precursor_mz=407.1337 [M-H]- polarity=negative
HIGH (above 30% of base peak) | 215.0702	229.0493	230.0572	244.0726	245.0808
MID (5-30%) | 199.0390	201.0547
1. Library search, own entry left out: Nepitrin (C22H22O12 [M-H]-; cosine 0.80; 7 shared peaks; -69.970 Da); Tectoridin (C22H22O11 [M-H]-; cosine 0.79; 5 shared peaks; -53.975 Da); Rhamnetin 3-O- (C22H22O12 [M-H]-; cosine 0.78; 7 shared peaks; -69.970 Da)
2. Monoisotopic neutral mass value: 408.1420
3. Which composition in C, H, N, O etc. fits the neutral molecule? C20H24O9
4. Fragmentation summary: 245.0808 C14H13O4-, 244.0726 C14H12O4-, 230.0572 C13H10O4-, 229.0493 C13H9O4-, 215.0702 C13H11O3-
5. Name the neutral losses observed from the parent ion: C6H10O5 (an anhydrohexose) to 245.0808
6. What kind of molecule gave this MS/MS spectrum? Organic oxygen compounds / Organooxygen compounds
7. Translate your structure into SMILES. COc1cc(OC2OC(CO)C(O)C(O)C2O)cc2cc(C)c(C(C)=O)c(O)c12
8. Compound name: Tinnevellin glucoside
9. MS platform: Orbitrap ID-X
10. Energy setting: 60% (normalized)
